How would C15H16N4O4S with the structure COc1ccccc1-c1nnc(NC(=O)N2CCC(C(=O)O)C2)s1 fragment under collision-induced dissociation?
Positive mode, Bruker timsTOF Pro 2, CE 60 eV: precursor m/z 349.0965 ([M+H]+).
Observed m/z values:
major (> 30 %)	151.0092 [C5H3N4S+] 219.0104
moderate (5–30 %)	71.9785 85.9702 96.0035 99.9733 107.0498 [C7H7O+] 119.0371 133.0528 134.0606 191.0149 234.0340 [C10H8N3O2S+]
